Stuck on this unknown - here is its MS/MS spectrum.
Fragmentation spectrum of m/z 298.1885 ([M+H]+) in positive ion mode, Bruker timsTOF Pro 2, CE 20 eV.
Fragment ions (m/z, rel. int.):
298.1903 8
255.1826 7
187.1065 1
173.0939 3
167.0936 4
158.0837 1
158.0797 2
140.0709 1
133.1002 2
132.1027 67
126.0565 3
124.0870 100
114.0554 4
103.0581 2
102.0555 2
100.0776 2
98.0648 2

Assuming [M+H]+, subtracting the adduct gives 298.1885 - 1.0073 = 297.1812 Da for the neutral.
Within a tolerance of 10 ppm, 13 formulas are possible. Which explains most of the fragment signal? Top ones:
C13H23N5O3 +3.8 ppm, 97%
C11H20FN9 -4.5 ppm, 52%
C18H23N3O -9.7 ppm, 51%
m/z 132.1027 fits C6H14NO2+ from C13H23N5O3 but has no sub-formula in C11H20FN9.
Fragment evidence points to C13H23N5O3; deviation +3.8 ppm, 5 rings plus double bonds.
Breaking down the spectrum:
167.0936 C7H11N4O+, loss of C6H13NO2
132.1027 C6H14NO2+, loss of C7H10N4O
124.0870 C6H10N3+, loss of C7H14N2O3
114.0554 C5H8NO2+, loss of C8H16N4O
Spectrum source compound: CCn1nc(C)c(CNC(=O)N2CCOC(COC)C2)n1, C13H23N5O3.
A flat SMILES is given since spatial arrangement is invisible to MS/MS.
